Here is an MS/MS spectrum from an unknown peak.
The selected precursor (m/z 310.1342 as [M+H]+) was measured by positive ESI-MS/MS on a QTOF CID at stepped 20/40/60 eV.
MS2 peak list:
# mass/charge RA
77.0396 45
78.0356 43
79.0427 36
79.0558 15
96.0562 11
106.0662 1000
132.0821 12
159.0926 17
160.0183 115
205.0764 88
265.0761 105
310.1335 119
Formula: C13H19N5O2S
Groups: sulfonamide; pyridine
Smiles: CC(c1cccnc1)n1cc(CCS(=O)(=O)N(C)C)nn1
